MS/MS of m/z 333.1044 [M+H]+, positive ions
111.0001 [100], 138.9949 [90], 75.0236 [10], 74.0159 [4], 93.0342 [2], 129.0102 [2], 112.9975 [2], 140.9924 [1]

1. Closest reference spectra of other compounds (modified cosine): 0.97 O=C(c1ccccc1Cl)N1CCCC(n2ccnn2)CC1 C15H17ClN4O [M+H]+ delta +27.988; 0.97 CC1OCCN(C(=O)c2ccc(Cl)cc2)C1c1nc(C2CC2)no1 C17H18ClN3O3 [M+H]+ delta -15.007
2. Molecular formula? C14H21ClN2O3S
3. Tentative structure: CC(C)N(CCCNC(=O)c1ccccc1Cl)S(C)(=O)=O
4. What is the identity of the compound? 2-chloro-N-{3-[N-(propan-2-yl)methanesulfonamido]propyl}benzamide
5. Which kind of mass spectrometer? Bruker timsTOF Pro 2
6. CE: 60 eV
7. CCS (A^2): 170.1
